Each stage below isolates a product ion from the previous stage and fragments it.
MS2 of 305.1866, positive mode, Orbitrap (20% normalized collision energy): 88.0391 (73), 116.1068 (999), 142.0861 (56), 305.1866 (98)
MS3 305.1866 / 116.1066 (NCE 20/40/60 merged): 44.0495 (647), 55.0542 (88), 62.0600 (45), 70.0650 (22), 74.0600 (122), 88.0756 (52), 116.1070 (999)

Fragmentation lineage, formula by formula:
C17H25N2O3+, minus C11H11NO2 gives C6H14NO+
adduct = [M+H]+
formula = C17H24N2O3
smiles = CC1CCOCCN1C(=O)Nc1cccc2c1OC(C)(C)C2
